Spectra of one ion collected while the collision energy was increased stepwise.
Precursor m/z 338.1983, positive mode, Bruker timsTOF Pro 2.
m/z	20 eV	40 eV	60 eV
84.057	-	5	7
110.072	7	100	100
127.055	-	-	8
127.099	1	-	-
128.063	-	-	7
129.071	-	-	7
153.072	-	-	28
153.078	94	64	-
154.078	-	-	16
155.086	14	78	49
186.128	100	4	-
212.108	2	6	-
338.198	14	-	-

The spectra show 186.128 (C13H16N+) as the strongest signal at low energy, with 110.072 (C5H8N3+) taking its place at high energy.
adduct	[M+H]+
formula	C19H23N5O
smiles	CC(NC(=O)N(C)CCc1cccc2ccccc12)c1nncn1C
name	1-methyl-3-[1-(4-methyl-4H-1,2,4-triazol-3-yl)ethyl]-1-[2-(naphthalen-1-yl)ethyl]urea
